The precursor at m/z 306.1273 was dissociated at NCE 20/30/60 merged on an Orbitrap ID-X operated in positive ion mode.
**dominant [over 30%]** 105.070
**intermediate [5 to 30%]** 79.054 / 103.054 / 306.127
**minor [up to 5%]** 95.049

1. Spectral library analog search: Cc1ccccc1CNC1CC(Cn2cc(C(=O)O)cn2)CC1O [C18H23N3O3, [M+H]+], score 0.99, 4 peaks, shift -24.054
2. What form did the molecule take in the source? [M+H]+
3. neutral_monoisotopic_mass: 305.1198
4. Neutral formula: C15H19N3O2S
5. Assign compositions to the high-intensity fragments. 105.070 C8H9+, 103.054 C8H7+, 79.054 C6H7+
6. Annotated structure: Cc1ccccc1CSc1n[nH]c(=O)n1CC1CCCO1
